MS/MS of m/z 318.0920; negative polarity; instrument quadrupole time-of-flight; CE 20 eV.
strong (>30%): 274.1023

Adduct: [M-H]-
Neutral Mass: 319.0991
Formula: C15H17N3O3S
Rdbe: 9
Groups: carboxylic acid, amide, piperidine, thiazole
Name: 4-methyl-2-[1-(1H-pyrrole-2-carbonyl)piperidin-4-yl]-1,3-thiazole-5-carboxylic acid
Smiles: O=C(c1ccc[nH]1)N1CCC(c2nc(C)c(C(=O)O)s2)CC1
